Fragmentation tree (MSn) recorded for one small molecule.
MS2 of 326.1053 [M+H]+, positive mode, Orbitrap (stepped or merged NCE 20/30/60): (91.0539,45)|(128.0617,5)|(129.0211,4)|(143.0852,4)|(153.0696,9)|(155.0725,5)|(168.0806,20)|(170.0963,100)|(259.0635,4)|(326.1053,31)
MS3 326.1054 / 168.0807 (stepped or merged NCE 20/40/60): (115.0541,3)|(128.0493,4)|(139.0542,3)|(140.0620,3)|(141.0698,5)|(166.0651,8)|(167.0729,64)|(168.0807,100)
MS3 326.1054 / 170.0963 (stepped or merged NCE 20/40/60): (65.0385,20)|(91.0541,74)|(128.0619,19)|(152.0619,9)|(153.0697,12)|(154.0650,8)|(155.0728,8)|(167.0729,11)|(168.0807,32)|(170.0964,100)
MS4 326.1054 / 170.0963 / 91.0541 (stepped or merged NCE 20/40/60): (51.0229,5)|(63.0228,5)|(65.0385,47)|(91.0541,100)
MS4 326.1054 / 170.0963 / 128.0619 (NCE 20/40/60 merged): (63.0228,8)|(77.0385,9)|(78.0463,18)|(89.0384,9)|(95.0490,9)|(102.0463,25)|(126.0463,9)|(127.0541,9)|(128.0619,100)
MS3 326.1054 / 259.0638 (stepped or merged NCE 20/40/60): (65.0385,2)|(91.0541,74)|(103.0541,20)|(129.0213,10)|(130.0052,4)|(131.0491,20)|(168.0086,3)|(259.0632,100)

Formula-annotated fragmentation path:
C18H17ClN3O+, minus C6H7ClN2O gives C12H10N+
C18H17ClN3O+, minus C6H5ClN2O gives C12H12N+, minus C5H5N gives C7H7+
C18H17ClN3O+, minus C6H5ClN2O gives C12H12N+, minus C2H4N gives C10H8+
C18H17ClN3O+, minus C4H5N gives C14H12ClN2O+
What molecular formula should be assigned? C18H16ClN3O. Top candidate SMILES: c1nc(NC(=O)C(Cc2ccccc2)n2cccc2)ccc1Cl.
